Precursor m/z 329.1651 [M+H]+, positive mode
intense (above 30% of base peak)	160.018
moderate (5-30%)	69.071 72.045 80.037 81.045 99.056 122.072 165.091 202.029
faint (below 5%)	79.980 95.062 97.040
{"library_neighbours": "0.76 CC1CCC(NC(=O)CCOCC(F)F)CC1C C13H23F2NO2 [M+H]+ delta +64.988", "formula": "C14H24N4O3S", "smiles": "CC(C1CCCCC1)N(C)C(=O)Cn1cc(S(N)(=O)=O)cn1", "instrument": "Bruker timsTOF Pro 2", "collision_energy": "60 eV", "ccs": "184.2"}
